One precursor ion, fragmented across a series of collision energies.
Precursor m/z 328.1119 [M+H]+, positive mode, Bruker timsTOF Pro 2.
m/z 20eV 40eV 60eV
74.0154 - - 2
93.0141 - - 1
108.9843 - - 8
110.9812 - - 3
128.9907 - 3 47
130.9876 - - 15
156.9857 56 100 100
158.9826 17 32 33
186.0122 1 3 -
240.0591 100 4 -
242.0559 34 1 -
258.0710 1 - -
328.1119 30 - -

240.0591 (C12H12ClFNO+) rules the low-energy spectrum, and 156.9857 (C7H3ClFO+) rules the high-energy one.
1. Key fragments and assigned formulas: 240.0591 C12H12ClFNO+, 156.9857 C7H3ClFO+, 128.9907 C6H3ClF+
2. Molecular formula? C16H19ClFNO3
3. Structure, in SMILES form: O=C(c1c(F)cccc1Cl)N1CCC(OC2CCOC2)CC1
4. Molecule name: 1-(2-chloro-6-fluorobenzoyl)-4-(oxolan-3-yloxy)piperidine
